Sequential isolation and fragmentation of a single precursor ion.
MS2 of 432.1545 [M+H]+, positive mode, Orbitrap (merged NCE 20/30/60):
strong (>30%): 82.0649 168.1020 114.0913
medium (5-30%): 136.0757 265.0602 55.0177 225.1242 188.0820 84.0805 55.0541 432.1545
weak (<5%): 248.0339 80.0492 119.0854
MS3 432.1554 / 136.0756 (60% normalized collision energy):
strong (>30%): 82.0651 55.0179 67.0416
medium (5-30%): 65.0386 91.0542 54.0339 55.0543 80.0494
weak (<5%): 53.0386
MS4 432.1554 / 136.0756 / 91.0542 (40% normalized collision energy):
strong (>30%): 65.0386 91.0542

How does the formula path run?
C19H23ClN7O3+, minus C11H13ClN6O2 gives C8H10NO+, minus CH3NO gives C7H7+
Formula	C19H22ClN7O3
Smiles	C=CC(=O)N1CC(COc2nc(Nc3cnn(C)c3)nc3[nH]cc(Cl)c23)C(OC)C1
